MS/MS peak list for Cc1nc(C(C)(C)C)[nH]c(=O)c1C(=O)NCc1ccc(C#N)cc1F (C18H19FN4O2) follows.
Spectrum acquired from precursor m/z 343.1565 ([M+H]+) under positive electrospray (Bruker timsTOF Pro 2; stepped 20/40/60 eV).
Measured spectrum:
mz|rel. int.|assignment
84.081|0.07|
107.030|0.02|C7H4F+
110.024|0.10|
125.108|0.03|C7H13N2+
134.041|0.10|C8H5FN+
193.098|1.00|C10H13N2O2+
325.146|0.03|C18H18FN4O+
343.157|0.45|C18H20FN4O2+
Ion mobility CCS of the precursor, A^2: 190.9
